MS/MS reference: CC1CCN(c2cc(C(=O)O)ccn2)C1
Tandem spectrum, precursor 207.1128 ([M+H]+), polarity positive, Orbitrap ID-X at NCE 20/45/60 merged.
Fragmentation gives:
Big peaks (> 30 %): 207.1126 [C11H15N2O2+], 151.0500 [C7H7N2O2+]. Mid-size peaks (5–30 %): 205.0970, 66.0337 [C4H4N+]. Small peaks (≤ 5 %): 139.0501 [C6H7N2O2+], 133.0396 [C7H5N2O+], 105.0447 [C6H5N2+], 69.0697 [C5H9+], 41.0386 [C3H5+].
